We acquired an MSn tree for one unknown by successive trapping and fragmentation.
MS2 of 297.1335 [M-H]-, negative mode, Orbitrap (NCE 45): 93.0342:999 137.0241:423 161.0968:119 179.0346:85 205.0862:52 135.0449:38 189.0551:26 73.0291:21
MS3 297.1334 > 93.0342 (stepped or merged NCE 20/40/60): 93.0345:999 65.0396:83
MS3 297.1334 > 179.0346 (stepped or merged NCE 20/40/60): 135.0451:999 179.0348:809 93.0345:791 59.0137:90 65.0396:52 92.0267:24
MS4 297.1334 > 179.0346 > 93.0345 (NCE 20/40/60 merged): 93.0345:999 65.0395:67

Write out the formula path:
C15H21O6- -(C9H16O5)-> C6H5O-
C15H21O6- -(C6H14O2)-> C9H7O4- -(C3H2O3)-> C6H5O-
- Write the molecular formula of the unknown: C15H22O6
- Annotated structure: CC(O)(CO)CCCC(C)(O)c1ccc(C(=O)O)cc1O
- Give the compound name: 3-hydroxy-4-(2,6,7-trihydroxy-6-methylheptan-2-yl)benzoic acid
